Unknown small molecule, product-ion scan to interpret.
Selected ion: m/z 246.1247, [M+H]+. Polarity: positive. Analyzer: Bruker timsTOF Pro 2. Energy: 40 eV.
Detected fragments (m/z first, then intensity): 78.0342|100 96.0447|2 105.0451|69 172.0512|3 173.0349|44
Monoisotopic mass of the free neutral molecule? 245.1164. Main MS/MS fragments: 173.0349 C9H5N2O2+. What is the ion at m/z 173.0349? C9H5N2O2+. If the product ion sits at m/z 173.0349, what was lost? C4H11N. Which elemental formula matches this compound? C13H15N3O2. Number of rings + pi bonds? 8. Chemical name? N-(butan-2-yl)-4-oxo-4H-pyrido[1,2-a]pyrimidine-3-carboxamide. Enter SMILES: CCC(C)NC(=O)c1cnc2ccccn2c1=O.
